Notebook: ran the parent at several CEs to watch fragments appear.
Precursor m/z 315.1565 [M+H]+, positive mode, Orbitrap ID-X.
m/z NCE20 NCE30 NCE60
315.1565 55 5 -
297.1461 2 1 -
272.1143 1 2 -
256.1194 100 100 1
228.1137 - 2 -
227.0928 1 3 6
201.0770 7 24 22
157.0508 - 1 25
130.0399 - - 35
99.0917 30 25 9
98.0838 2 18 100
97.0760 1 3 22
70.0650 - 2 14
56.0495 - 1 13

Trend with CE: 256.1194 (C13H14N5O+) dominant early, 98.0838 (C5H10N2+) dominant late.
1. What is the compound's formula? C15H18N6O2
2. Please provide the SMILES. O=C(c1nnc2ccccc2n1)N1CCN(CC(=O)NC)CC1
